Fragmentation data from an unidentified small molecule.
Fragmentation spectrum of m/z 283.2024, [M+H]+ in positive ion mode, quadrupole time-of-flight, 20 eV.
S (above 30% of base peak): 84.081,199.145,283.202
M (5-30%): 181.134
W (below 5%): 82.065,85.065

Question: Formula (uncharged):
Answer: C15H26N2O3
Question: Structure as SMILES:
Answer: CC(C)(C)C(=O)N1CCC(NC(=O)C2CCOC2)CC1
